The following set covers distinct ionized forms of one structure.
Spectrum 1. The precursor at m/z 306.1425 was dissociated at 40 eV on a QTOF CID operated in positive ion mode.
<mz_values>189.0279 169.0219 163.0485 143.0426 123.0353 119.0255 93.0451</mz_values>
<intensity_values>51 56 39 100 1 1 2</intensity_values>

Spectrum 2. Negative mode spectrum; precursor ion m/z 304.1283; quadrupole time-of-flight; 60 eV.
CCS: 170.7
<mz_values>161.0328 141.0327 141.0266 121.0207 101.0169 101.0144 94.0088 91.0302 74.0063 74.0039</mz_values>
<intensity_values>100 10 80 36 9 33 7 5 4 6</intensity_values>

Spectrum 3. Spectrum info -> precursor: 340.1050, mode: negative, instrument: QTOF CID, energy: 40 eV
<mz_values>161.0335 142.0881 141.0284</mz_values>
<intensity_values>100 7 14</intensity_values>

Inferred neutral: 305.1352 from 306.1425 as [M+H]+; 305.1356 from 304.1283 as [M-H]-; 305.1356 from 340.1050 as [M+Cl]-
1. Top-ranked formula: C13H18F3N3O2
2. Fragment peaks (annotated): from the [M-H]- precursor, 161.0328 C6H4F3N2-; 141.0266 C6H3F2N2-; 121.0207 C6H2FN2-; 101.0144 C6HN2-; 74.0039 C5N-
3. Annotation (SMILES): N(C(=O)Nc1ccc(C(F)(F)F)nc1)C(CO)C(C)(C)C
